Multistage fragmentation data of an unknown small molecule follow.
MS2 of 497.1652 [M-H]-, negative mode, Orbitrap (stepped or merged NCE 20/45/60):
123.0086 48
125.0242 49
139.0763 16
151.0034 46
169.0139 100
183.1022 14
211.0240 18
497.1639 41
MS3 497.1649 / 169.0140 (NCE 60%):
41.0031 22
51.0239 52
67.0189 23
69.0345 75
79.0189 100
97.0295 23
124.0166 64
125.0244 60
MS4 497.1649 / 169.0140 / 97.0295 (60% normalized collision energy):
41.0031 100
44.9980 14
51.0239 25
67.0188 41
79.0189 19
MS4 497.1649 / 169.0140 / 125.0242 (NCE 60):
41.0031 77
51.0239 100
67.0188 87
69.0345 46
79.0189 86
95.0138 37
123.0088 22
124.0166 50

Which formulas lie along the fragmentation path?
C23H29O12-, minus C16H24O7 gives C7H5O5-, minus C2O3 gives C5H5O2-
C23H29O12-, minus C16H24O7 gives C7H5O5-, minus CO2 gives C6H5O3-
Determine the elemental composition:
C23H30O12
What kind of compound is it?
Lipids and lipid-like molecules / Saccharolipids
Biosynthetic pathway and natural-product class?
Shikimates and Phenylpropanoids / Phenolic acids (C6-C1)
Structural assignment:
CC(C)(O)C1CC=C(C(=O)OCC2OC(Oc3c(O)cc(C(=O)O)cc3O)C(O)C(O)C2O)CC1
Predominant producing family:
Myrtaceae
